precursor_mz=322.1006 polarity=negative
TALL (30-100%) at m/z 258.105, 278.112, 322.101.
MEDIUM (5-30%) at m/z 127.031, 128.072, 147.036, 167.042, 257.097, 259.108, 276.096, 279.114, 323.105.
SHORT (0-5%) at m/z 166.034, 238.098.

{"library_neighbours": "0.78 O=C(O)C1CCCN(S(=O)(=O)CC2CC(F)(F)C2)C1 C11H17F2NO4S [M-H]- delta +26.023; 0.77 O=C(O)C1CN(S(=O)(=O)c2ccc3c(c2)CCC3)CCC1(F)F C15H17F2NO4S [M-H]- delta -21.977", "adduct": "[M-H]-", "neutral_mass": "323.1081", "formula": "C15H15F2N3O3", "smiles": "O=C(O)C1CCCCN1C(=O)c1ccc2[nH]c(C(F)F)nc2c1", "instrument": "Bruker timsTOF Pro 2", "collision_energy": "20/40/60 eV combined", "ccs": "172.9"}
